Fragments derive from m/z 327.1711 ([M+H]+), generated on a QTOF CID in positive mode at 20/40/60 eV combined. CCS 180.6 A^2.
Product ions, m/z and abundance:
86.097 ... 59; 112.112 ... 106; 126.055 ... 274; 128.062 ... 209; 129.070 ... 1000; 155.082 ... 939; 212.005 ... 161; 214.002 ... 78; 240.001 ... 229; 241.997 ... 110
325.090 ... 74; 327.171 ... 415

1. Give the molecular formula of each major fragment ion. 155.082 C7H11N2O2+; 129.070 C10H9+; 128.062 C10H8+; 126.055 C6H8NO2+; 112.112 C7H14N+; 86.097 C5H12N+
2. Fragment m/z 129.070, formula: C10H9+
3. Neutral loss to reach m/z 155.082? C12H12O
4. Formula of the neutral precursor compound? C19H22N2O3
5. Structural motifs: amide; alcohol; benzene ring
6. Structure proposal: O=C(CC1CCc2ccccc2C1)N1CC(c2cc(CO)on2)C1
